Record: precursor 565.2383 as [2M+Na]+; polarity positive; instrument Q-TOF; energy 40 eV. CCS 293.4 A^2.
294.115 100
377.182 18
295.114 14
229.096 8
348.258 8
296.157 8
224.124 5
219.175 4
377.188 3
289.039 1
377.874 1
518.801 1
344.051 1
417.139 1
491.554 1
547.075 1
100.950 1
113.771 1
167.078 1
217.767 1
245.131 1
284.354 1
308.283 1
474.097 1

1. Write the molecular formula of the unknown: C13H21NO3S
2. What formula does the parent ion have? C26H42N2NaO6S2+
3. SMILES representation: COc1cc(S(=O)(=O)NCC(C)C)c(C)cc1C
